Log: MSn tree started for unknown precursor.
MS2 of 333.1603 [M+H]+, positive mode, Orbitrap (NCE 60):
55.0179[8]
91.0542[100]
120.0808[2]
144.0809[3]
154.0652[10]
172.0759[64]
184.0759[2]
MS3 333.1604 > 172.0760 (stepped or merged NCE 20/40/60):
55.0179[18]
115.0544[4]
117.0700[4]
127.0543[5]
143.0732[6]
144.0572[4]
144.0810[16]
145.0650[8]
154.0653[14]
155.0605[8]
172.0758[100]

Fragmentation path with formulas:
C21H21N2O2+ -(C10H11NO)-> C11H10NO+
{"formula": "C21H20N2O2", "smiles": "c1ccc2ccc3c(c2c1NC(C)=O)CN(Cc1ccccc1)CO3"}
